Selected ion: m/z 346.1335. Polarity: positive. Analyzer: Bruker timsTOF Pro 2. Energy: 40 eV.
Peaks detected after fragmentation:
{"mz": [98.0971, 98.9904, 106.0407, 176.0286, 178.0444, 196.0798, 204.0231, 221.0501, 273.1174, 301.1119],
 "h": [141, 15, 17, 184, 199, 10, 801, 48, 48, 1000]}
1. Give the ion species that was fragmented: [M+H]+
2. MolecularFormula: C16H19N5O2S
3. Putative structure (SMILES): Cc1nc(-c2ncccn2)sc1C(=O)NC1(C(N)=O)CCCCC1
